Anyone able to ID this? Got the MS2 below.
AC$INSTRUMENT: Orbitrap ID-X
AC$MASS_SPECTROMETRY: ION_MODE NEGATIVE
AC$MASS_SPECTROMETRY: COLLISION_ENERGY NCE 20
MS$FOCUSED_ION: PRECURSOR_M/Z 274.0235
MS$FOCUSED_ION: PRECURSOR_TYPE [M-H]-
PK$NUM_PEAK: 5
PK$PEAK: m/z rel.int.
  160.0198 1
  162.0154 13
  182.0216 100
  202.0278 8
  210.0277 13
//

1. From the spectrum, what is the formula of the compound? C10H5F4N3O2
2. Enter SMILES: O=C(O)c1nnn(-c2ccccc2F)c1C(F)(F)F
